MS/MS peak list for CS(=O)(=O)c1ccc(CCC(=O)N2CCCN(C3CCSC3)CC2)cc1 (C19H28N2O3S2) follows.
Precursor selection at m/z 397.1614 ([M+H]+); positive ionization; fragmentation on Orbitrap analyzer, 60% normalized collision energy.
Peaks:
#Ion m/z,Relative intensity,Annotation
87.026,100,C4H7S+
44.979,13,CHS+
101.107,9,C5H13N2+
85.010,6,C4H5S+
58.065,5,C3H8N+
121.039,4,
268.100,4,C13H18NO3S+
183.047,3,C9H11O2S+
